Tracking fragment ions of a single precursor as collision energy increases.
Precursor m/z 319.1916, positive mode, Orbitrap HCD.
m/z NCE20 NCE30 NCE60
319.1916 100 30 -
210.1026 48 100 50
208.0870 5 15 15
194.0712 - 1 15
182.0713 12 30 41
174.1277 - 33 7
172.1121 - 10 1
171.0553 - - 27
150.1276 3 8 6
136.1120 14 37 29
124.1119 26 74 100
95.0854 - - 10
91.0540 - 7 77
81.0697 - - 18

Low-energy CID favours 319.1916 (C20H23N4+), whereas high-energy CID favours 124.1119 (C8H14N+).
Precursor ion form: [M+H]+. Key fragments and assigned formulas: 210.1026 C13H12N3+; 208.0870 C13H10N3+; 194.0712 C12H8N3+; 182.0713 C11H8N3+; 136.1120 C9H14N+; 124.1119 C8H14N+; 95.0854 C7H11+; 91.0540 C7H7+. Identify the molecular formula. C20H22N4. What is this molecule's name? 2-(3-{octahydrocyclopenta[c]pyrrol-2-yl}azetidin-1-yl)quinoline-4-carbonitrile. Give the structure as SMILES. N#Cc1cc(N2CC(N3CC4CCCC4C3)C2)nc2ccccc12.
